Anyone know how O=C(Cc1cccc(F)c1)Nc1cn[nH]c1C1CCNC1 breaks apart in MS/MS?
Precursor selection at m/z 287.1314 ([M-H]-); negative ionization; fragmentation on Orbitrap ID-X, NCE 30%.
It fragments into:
**high, above 30% of base peak** 109.0453, 177.0773
**mid, 5-30%** 135.0243, 151.0981, 287.1301
